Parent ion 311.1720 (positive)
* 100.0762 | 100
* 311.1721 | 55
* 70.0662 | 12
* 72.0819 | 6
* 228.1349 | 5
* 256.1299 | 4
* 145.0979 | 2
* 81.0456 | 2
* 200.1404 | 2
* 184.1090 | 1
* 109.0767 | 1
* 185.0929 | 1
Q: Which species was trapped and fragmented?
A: [M+H]+
Q: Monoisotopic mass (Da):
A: 310.1641
Q: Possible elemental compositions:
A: C14H22N4O4 (+2.0 ppm), C12H27N2O5P (-3.3 ppm), C13H25F2N2O2P (+8.2 ppm); 24 CHNOPSFCl formulas within 10 ppm
Q: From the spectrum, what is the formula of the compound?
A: C14H22N4O4
Q: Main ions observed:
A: 100.0762 C5H10NO+; 72.0819 C4H10N+; 70.0662 C4H8N+
Q: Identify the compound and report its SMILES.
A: CCc1noc(COC2CN(C(=O)C3CN(C)CCO3)C2)n1
Q: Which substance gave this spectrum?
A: 2-{3-[(3-ethyl-1,2,4-oxadiazol-5-yl)methoxy]azetidine-1-carbonyl}-4-methylmorpholine
Q: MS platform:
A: Bruker timsTOF Pro 2
Q: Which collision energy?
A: 20/40/60 eV combined
Q: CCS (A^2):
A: 174.7
